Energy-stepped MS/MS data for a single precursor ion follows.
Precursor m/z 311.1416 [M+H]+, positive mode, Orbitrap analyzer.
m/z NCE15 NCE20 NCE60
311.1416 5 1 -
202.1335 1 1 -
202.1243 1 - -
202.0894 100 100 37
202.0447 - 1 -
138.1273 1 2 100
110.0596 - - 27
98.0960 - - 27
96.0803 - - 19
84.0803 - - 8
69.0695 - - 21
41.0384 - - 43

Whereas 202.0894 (C9H16NO2S+) is the most intense fragment under gentle conditions, 138.1273 (C9H16N+) prevails under harsh ones.
1. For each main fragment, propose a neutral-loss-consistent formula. 202.0894 C9H16NO2S+; 138.1273 C9H16N+; 110.0596 C6H8NO+; 98.0960 C6H12N+; 96.0803 C6H10N+; 69.0695 C5H9+; 41.0384 C3H5+
2. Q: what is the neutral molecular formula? C15H22N2O3S
3. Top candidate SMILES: Cc1cnccc1OCC1CCN(S(=O)(=O)C2CC2)CC1
